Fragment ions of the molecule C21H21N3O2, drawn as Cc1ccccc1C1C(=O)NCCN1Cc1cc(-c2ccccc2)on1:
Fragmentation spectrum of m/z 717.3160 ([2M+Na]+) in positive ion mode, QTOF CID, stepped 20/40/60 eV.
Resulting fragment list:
strong (>30%): 225.100 [C12H14N2NaO+] 370.153 [C21H21N3NaO2+]
medium (5-30%): 132.081 [C9H10N+] 175.123 [C11H15N2+] 203.118 [C12H15N2O+]
weak (<5%): 160.076 [C10H10NO+]
CCS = 273.9
